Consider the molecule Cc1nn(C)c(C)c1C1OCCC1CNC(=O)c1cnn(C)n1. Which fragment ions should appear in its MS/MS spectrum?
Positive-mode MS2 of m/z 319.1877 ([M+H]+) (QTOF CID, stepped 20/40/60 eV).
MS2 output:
30-100%: 83.049	110.035	181.134	193.134	209.103
5-30%: 111.092	123.092	165.139
Ion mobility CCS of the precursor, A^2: 173.4
